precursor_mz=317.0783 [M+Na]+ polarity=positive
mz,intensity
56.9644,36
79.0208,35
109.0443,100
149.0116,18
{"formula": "C18H14O4", "instrument": "Orbitrap ID-X", "collision_energy": "NCE 60%"}
